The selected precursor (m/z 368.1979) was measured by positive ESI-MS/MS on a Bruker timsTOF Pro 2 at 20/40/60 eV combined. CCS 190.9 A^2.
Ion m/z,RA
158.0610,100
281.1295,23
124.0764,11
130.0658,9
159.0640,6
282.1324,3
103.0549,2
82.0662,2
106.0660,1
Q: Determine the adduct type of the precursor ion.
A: [M+H]+
Q: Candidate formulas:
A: C21H25N3O3 (+2.8 ppm), C13H29N5O5S (+4.6 ppm), C16H26ClN7O (+5.1 ppm), C16H25F4N3O2 (+6.4 ppm), C21H28ClF2N (+7.6 ppm); 46 CHNOPSFCl formulas within 10 ppm
Q: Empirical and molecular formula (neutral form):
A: C21H25N3O3
Q: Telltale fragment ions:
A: 130.0658 = indolylmethyl (quinolinium)
Q: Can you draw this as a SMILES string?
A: Cc1ccc(C(CNC(=O)c2c(C)[nH]c3ccccc23)N2CCOCC2)o1
